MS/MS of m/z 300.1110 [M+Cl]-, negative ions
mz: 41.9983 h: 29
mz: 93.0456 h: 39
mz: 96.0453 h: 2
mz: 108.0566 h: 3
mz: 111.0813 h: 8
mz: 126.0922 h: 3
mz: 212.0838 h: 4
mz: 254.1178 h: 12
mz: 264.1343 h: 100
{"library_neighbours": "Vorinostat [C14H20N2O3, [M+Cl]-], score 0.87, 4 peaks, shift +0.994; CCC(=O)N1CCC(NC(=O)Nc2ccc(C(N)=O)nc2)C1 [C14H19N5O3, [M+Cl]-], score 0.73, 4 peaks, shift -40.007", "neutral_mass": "265.1426", "formula": "C13H19N3O3", "precursor_ion": "C13H19ClN3O3-", "fragments": "264.1343 C13H18N3O3-, 93.0456 C5H5N2-, 41.9983 CNO-", "smiles": "n1cccc(NC(=O)CCCCCCC(=O)NO)c1", "name": "pyroxamide", "instrument": "Orbitrap ID-X, MSn scans merged into one pseudo-MS2", "collision_energy": "stepped or merged NCE 15/20/40/60"}
